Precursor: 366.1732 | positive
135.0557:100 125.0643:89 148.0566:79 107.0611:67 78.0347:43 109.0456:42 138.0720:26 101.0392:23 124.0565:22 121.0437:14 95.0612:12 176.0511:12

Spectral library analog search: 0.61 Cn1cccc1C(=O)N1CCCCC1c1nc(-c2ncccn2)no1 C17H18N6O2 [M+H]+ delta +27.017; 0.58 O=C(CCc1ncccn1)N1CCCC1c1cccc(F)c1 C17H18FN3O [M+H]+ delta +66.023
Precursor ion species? [M+H]+
Deduce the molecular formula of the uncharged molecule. C20H20FN5O
Diagnostic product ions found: 109.0456 = fluorobenzyl
Structure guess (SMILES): Cc1cc(F)ccc1-n1cc(C(=O)N(c2ccccn2)C2CCCC2)nn1
Instrument: Bruker timsTOF Pro 2
Energy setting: 60 eV
CCS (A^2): 191.4
